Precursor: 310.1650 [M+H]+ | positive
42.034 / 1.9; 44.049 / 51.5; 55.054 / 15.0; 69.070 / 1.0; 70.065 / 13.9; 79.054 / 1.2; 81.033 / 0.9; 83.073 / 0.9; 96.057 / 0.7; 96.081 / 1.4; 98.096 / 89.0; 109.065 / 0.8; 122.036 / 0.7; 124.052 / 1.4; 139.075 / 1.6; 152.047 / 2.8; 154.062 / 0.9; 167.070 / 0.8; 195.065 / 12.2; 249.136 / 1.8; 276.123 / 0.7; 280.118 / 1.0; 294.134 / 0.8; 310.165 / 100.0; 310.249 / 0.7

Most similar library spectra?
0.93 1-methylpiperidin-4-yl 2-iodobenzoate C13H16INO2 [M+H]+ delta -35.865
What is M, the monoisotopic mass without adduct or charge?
309.1576
Which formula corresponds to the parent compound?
C16H23NO5
Which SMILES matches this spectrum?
COc1cc(C(=O)OC2CCN(C)CC2)cc(OC)c1OC
Instrument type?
Orbitrap ID-X
Energy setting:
merged NCE 20/45/60
